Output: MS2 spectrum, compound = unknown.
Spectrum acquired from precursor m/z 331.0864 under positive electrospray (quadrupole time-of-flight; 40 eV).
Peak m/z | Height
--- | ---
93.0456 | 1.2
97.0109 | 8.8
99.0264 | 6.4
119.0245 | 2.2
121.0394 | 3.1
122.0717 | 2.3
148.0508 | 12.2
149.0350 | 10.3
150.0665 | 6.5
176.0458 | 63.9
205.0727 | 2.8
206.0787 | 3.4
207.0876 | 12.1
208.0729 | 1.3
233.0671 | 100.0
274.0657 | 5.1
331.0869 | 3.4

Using [M+H]+, the arithmetic 331.0864 - 1.0073 gives 330.0791 Da for M.
Of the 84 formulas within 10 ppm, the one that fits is C15H14N4O3S (+1.4 ppm, RDBE 11).
So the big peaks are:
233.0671 C10H9N4O3+, loss of C5H6S
207.0876 C9H11N4O2+, loss of C6H4OS
176.0458 C8H6N3O2+, loss of C7H9NOS
148.0508 C7H6N3O+, loss of C8H9NO2S
97.0109 C5H5S+, loss of C10H10N4O3
In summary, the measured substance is Cn1c(=O)c2cc(NC(=O)Cc3cccs3)cnc2n(C)c1=O, of composition C15H14N4O3S.
